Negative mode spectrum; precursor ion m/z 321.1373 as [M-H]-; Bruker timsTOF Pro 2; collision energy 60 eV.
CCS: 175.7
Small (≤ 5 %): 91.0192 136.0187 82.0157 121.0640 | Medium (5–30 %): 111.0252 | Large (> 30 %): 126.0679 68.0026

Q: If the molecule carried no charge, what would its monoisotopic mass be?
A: 322.1441
Q: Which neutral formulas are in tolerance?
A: C15H19FN4O3 (+1.4 ppm), C13H24FN2O4P (-3.7 ppm), C17H22O6 (+9.1 ppm); 38 CHNOPSFCl formulas within 10 ppm
Q: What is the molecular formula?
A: C15H19FN4O3
Q: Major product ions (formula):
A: 111.0252 C6H4FO-, 91.0192 C6H3O-, 82.0157 C3H2N2O-, 68.0026 C2N2O-
Q: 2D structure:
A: CN(C)Cc1nc(C(C)(C)NC(=O)c2ccc(F)cc2O)no1
Q: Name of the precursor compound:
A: N-(2-{5-[(dimethylamino)methyl]-1,2,4-oxadiazol-3-yl}propan-2-yl)-4-fluoro-2-hydroxybenzamide
